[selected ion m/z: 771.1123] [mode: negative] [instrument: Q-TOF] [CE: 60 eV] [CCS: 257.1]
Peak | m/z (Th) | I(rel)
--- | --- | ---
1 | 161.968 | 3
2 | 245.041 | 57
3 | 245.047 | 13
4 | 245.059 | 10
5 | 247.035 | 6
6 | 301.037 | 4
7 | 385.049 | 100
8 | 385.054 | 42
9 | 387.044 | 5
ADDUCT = [2M-H]-
NEUTRAL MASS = 386.0582
FORMULA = C13H17F3N2O4S2
SMILES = O=C(COCC(F)(F)F)N1CCC(NS(=O)(=O)c2cccs2)CC1
